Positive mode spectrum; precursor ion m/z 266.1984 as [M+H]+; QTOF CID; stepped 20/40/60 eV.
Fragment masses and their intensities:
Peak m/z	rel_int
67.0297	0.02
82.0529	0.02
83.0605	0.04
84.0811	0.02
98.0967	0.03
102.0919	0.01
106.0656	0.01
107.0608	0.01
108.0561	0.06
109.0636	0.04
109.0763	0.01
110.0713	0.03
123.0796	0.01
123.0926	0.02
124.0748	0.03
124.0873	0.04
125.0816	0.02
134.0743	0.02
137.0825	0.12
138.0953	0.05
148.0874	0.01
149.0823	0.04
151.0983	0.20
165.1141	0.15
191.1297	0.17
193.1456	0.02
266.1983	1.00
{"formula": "C13H23N5O", "groups": "alcohol; tertiary amine; aniline nitrogen; piperazine; pyrimidine", "smiles": "Cc1cc(N2CCN(CC(C)O)C(C)C2)nc(N)n1"}
